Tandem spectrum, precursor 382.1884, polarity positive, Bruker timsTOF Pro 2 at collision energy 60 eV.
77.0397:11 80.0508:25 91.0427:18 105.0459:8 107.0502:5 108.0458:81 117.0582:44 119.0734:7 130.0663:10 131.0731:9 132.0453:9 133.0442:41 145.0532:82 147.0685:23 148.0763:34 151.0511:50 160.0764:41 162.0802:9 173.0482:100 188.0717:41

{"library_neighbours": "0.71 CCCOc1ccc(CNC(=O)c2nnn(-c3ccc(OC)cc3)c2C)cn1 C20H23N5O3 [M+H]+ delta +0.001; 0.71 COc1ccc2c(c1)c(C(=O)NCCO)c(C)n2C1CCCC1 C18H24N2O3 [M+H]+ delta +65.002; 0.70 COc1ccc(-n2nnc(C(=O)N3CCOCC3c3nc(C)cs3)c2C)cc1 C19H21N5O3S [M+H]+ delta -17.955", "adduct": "[M+H]+", "candidate_formulas": "C20H23N5O3 (+2.7 ppm), C18H25F2N5S (+3.3 ppm), C12H27N7O5S (+4.4 ppm), C17H33ClNO4P (-6.4 ppm), C18H22F3N5O (+9.1 ppm); 58 CHNOPSFCl formulas within 10 ppm", "formula": "C20H23N5O3", "fragments": "151.0511 C7H7N2O2+, 117.0582 C8H7N+, 108.0458 C6H6NO+", "diagnostic_ions": "77.0397 = phenyl", "rdbe": "12", "groups": "amide, methoxy, benzene ring, pyridine", "smiles": "COc1ccc(-n2nnc(C(=O)NCc3ccc(OC(C)C)nc3)c2C)cc1"}
